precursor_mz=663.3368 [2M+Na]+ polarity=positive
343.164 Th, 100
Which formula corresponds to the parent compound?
C17H24N2O4
Instrument:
Bruker timsTOF Pro 2
CE:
40 eV
CCS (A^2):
264.6
